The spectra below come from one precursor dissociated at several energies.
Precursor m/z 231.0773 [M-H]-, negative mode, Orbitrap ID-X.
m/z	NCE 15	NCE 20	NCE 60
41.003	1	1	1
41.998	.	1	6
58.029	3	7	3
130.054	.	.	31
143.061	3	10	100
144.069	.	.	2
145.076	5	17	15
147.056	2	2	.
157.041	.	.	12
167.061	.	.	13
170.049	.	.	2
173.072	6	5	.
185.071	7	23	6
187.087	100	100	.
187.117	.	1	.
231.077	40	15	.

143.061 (C9H7N2-) becomes the base peak at high energy, while 187.087 (C11H11N2O-) holds that role at low energy.
{"formula": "C12H12N2O3", "name": "2-(4-acetamido-1H-indol-1-yl)acetic acid", "smiles": "CC(=O)Nc1cccc2c1ccn2CC(=O)O"}
